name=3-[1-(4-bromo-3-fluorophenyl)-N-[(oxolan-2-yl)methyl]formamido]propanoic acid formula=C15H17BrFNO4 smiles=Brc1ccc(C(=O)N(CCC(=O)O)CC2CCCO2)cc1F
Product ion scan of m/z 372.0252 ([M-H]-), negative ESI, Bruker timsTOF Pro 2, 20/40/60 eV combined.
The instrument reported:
"300.0048","100" (C12H12BrFNO2-)|"172.9410","74" (C6H3BrF-)|"78.9194","16" (Br-)|"372.0264","10" (C15H16BrFNO4-)|"238.0476","6"
